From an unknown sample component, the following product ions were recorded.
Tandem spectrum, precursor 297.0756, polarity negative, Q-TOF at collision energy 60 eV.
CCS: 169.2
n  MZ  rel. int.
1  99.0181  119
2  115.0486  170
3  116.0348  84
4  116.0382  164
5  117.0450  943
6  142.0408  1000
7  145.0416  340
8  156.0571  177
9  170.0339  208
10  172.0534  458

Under [M+Cl]-, neutral M equals 297.0756 - 34.9694 = 262.1062 Da.
Of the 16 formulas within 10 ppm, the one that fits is C12H14N4O3 (-1.5 ppm, RDBE 8).
Peak-by-peak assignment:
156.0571 C9H6N3-, loss of C3H8ClNO3
145.0416 C8H5N2O-, loss of C4H9ClN2O2
142.0408 C8H4N3-, loss of C4H10ClNO3
117.0450 C7H5N2-, loss of C5H9ClN2O3
116.0382 C7H4N2-, loss of C5H10ClN2O3
Annotated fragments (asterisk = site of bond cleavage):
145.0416 *C(=O)c1ccc2[nH]ncc2c1
117.0450 *c1ccc2[nH]ncc2c1
116.0382 *c1ccc2[nH]ncc2c1
Candidate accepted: O=C(CNC(=O)c1ccc2[nH]ncc2c1)NCCO, C12H14N4O3.
